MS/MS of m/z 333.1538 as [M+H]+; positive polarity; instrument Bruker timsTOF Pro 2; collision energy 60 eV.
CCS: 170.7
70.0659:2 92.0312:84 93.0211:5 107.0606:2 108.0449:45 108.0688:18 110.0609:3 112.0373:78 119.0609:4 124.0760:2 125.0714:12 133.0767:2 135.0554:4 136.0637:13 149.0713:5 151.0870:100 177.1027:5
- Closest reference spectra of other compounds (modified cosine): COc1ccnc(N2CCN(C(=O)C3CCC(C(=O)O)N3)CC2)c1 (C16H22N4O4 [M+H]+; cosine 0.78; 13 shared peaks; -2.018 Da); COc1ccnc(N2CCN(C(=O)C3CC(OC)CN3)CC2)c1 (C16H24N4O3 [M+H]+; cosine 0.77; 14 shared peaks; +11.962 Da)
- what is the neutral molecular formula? C14H19F3N4O2
- Elucidated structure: COc1ccnc(N2CCN(C(=O)CNCC(F)(F)F)CC2)c1
